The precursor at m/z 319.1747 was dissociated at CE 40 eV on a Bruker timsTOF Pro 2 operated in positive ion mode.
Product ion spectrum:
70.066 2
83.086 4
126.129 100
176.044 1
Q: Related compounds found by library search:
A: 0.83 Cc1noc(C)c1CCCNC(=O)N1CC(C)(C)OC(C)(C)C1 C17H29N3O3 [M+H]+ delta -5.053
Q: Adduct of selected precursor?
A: [M+H]+
Q: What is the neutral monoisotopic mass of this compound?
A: 318.1667
Q: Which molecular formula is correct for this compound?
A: C14H21F3N4O
Q: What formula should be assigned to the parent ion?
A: C14H22F3N4O+
Q: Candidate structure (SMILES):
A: CC1CCC(C)N1C(C)C(=O)Nc1ccn(CC(F)(F)F)n1
